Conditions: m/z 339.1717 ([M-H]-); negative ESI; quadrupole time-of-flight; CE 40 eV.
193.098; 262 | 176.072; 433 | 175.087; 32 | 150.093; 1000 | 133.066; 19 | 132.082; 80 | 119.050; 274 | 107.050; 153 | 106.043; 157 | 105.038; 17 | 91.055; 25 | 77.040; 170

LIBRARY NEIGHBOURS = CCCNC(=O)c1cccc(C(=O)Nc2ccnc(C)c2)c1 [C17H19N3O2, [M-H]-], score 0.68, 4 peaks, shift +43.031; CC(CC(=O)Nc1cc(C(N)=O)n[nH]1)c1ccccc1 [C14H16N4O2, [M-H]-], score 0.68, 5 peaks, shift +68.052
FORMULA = C20H24N2O3
FRAGMENTS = 193.098 C10H13N2O2-, 176.072 C10H10NO2-, 150.093 C9H12NO-, 119.050 C8H7O-, 77.040 C6H5-
SMILES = O=C(NCCCc1ccc(O)cc1)NC1CCOC1c1ccccc1
